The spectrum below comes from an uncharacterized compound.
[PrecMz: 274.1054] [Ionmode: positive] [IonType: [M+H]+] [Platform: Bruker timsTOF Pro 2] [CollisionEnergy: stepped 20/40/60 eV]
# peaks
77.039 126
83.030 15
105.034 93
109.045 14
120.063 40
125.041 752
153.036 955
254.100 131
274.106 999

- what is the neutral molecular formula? C13H14F3NO2
- SMILES: O=C(O)c1ccc(CN2CCC(F)(F)CC2)cc1F
